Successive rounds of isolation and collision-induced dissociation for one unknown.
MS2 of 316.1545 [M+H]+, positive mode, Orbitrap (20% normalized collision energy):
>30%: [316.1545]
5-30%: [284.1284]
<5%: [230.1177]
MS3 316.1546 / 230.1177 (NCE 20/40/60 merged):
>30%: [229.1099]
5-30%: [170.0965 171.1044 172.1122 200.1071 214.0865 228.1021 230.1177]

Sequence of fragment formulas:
C18H22NO4+, minus C4H6O2 gives C14H16NO2+
1. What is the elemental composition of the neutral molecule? C18H21NO4
2. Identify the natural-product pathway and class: Alkaloids / Tyrosine alkaloids / Cephalotaxus alkaloids
3. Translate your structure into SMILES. COC1=CC23CCCN2CCc2cc4c(cc2C3C1O)OCO4
4. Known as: Cephalotaxine
5. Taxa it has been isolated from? Cephalotaxus harringtonia, Cephalotaxus fortunei, Cephalotaxus mannii and others
